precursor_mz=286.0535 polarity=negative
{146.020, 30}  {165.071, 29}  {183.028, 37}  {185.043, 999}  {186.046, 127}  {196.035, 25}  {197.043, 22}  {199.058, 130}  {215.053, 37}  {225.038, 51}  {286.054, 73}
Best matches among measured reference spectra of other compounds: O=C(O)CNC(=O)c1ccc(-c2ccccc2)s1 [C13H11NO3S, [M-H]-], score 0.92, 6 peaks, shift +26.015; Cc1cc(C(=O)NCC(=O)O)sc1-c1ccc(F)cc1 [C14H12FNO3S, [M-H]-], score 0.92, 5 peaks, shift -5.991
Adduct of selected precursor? [M-H]-
Which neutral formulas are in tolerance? C15H13NO3S (-2.9 ppm), C8H19ClN3O2PS (-5.7 ppm), C15H11ClFN3 (-6.2 ppm); 38 CHNOPSFCl formulas within 10 ppm
Which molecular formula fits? C15H13NO3S
Which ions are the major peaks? 225.038 C14H9OS-, 185.043 C12H9S-, 183.028 C12H7S-
SMILES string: O=C(O)CNC(=O)c1cc2c(s1)-c1ccccc1CC2
MS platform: Bruker timsTOF Pro 2
Energy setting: 20/40/60 eV combined
CCS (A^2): 175.7
